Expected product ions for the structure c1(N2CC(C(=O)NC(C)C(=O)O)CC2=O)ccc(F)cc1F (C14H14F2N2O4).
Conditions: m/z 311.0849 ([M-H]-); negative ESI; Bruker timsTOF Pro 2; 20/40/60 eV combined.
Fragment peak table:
182.0462 100 / 138.0562 79 / 170.0458 75 / 128.0310 63 / 311.0850 61 / 88.0396 32 / 126.0560 27 / 98.0240 17
Ion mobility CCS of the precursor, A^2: 181.5
